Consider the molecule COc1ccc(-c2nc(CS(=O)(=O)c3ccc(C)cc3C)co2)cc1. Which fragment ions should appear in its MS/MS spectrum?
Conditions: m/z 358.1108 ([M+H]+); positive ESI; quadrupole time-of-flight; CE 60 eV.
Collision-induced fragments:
89.0389 9
90.0468 23
103.0548 15
117.0579 9
118.0420 68
133.0654 100
134.0624 26
160.0764 10
